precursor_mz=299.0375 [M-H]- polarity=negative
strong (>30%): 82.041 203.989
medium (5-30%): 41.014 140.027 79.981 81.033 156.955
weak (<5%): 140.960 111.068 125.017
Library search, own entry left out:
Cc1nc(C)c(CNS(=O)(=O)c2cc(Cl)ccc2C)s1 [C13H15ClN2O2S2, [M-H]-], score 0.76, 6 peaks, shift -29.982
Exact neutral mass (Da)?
300.0448
Formulas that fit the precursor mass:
C11H13ClN4O2S (0.0 ppm), C9H14F6S2 (+2.2 ppm), C5H13F4N4O2PS (+4.9 ppm); 32 CHNOPSFCl formulas within 5 ppm
Formula:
C11H13ClN4O2S
Formula, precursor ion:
C11H12ClN4O2S-
What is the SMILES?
Cc1ccc(Cl)cc1S(=O)(=O)NCCc1ncn[nH]1
Instrument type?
Orbitrap ID-X
Collision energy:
NCE 60
